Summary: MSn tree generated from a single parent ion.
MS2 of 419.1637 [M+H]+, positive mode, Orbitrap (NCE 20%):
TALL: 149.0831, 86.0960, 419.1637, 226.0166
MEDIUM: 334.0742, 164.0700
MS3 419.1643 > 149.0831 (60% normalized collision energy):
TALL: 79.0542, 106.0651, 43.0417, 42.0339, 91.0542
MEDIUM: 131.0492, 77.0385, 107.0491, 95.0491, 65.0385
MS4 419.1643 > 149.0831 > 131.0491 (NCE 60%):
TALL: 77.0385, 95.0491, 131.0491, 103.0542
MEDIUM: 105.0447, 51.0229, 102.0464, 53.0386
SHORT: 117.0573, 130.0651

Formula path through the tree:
C21H27N2O5S+ -(C12H16NO4S)-> C9H11NO+ -(H4N)-> C9H7O+
- Which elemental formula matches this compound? C21H26N2O5S
- Top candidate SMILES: COc1ccccc1C(CNS(=O)(=O)c1ccc2c(c1)OCO2)N1CCCCC1
